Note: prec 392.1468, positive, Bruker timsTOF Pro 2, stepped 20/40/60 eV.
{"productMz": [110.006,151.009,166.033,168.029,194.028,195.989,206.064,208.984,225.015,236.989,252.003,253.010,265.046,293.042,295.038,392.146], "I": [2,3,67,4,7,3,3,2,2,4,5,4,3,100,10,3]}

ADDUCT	[M+H]+
NEUTRAL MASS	391.1388
FORMULA	C19H25N3O2S2
PRECURSOR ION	C19H26N3O2S2+
FRAGMENTS	293.042 C13H13N2O2S2+; 265.046 C12H13N2OS2+; 253.010 C10H9N2O2S2+
RDBE	9
NAME	N-cyclohexyl-2-{[6-ethyl-4-oxo-3-(prop-2-en-1-yl)-3H,4H-thieno[2,3-d]pyrimidin-2-yl]sulfanyl}acetamide
SMILES	C=CCn1c(SCC(=O)NC2CCCCC2)nc2sc(CC)cc2c1=O
